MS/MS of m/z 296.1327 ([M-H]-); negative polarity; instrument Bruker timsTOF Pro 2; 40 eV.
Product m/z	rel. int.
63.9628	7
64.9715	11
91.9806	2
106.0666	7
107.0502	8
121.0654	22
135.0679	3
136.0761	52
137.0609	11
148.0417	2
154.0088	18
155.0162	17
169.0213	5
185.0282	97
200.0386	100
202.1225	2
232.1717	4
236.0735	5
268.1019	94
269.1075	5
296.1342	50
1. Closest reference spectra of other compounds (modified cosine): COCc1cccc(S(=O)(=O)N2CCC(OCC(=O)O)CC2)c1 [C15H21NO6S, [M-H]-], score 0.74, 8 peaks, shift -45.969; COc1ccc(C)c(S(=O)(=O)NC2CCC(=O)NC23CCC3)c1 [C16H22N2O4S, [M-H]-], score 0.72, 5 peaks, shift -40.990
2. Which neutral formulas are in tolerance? C15H23NO3S (+0.4 ppm), C12H25Cl2N3O (+8.4 ppm), C11H25ClN3O2P (+9.0 ppm); 22 CHNOPSFCl formulas within 10 ppm
3. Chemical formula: C15H23NO3S
4. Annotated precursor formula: C15H22NO3S-
5. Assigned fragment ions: 268.1019 C13H18NO3S-, 200.0386 C8H10NO3S-, 185.0282 C8H9O3S-
6. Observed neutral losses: C2H4 (ethylene) to 268.1019
7. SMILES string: CCC1(CNS(=O)(=O)c2cccc(COC)c2)CCC1
